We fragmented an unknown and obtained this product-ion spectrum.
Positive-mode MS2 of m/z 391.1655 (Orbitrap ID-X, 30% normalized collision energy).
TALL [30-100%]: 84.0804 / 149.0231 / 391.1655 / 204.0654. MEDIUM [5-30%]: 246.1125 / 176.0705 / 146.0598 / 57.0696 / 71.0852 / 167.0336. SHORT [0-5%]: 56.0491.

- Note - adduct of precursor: [M+H]+
- Give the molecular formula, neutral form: C23H22N2O4
- Resolved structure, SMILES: O=C(Cc1ccc2c(c1)OCO2)N1CCC(Oc2cccc3cccnc23)CC1
